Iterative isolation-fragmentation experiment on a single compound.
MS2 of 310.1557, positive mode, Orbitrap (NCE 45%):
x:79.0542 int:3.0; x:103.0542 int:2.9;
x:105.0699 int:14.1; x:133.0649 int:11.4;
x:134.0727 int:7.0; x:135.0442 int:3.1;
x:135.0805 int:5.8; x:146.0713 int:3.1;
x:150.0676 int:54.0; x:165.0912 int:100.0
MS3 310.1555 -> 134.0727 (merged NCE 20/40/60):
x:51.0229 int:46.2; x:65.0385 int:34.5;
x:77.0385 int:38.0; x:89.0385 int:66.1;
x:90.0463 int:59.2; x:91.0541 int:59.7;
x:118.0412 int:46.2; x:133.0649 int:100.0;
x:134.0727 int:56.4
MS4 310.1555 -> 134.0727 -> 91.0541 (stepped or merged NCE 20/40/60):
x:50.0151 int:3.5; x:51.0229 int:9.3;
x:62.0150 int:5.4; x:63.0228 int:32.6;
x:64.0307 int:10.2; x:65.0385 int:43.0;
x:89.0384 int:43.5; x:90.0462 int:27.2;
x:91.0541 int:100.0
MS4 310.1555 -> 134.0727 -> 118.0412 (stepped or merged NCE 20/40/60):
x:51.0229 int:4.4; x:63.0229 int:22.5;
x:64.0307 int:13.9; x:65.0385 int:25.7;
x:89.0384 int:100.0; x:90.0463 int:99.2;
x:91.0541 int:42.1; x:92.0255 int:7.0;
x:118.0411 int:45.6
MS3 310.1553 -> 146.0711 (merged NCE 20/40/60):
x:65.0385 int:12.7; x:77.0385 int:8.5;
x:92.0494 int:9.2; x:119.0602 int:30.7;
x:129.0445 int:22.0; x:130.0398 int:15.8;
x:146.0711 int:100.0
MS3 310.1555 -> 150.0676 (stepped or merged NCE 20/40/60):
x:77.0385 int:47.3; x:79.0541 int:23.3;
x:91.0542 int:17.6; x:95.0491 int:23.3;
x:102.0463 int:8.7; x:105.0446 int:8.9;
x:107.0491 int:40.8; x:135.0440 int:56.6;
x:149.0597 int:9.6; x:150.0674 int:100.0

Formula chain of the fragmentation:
C18H20N3O2+ -(C9H10N3O)-> C9H10O+ -(C2H3O)-> C7H7+
C18H20N3O2+ -(C9H10N3O)-> C9H10O+ -(CH4)-> C8H6O+
C18H20N3O2+ -(C10H12O2)-> C8H8N3+
C18H20N3O2+ -(C9H10N3)-> C9H10O2+
Question: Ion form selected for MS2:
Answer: [M+H]+
Question: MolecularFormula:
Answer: C18H19N3O2
Question: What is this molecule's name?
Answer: N-[2-(3,4-dimethoxyphenyl)ethyl]quinoxalin-2-amine
Question: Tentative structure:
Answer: COc1ccc(CCNc2cnc3ccccc3n2)cc1OC
